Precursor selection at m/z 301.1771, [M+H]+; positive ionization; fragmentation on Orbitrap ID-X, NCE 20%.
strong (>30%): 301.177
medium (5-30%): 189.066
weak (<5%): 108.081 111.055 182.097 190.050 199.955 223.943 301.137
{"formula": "C15H20N6O", "smiles": "O=C(C)N1CCC(Nc2ccc3nnc(C4CC4)n3n2)CC1"}
